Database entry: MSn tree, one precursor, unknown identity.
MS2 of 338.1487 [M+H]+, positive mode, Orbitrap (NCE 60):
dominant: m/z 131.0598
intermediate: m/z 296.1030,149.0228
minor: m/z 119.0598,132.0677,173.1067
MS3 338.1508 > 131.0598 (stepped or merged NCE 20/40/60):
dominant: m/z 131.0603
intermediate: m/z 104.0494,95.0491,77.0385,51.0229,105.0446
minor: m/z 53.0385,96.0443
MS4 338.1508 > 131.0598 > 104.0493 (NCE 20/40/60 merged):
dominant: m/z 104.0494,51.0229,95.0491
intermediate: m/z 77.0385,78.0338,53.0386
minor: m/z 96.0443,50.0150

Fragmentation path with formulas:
C19H20N3O3+ -(C11H13NO3)-> C8H7N2+ -(CHN)-> C7H6N+
Formula	C19H19N3O3
Name	N-{[1-(PROPAN-2-YL)-1H-1,3-BENZODIAZOL-5-YL]METHYL}-2H-1,3-BENZODIOXOLE-5-CARBOXAMIDE
Smiles	CC(C)n1cnc2cc(CNC(=O)c3ccc4c(c3)OCO4)ccc21
